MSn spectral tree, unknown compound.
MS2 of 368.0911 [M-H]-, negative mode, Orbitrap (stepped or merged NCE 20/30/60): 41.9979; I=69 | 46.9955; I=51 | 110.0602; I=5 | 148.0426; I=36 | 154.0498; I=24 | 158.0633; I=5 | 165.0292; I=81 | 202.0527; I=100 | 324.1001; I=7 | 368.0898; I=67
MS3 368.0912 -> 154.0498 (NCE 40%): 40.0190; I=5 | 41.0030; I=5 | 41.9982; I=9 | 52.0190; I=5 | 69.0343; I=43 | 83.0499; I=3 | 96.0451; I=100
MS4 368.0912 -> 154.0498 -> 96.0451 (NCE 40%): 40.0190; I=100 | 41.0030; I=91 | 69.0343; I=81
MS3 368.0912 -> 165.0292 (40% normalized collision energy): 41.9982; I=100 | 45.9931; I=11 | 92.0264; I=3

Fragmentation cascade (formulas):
C15H18N3O6S- -(C8H10N2O3S)-> C7H8NO3- -(C2H2O2)-> C5H6NO-
Formula: C15H19N3O6S. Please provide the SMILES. CSCCC(NC(=O)CCNC(=O)c1ccc([N+](=O)[O-])cc1)C(=O)O.
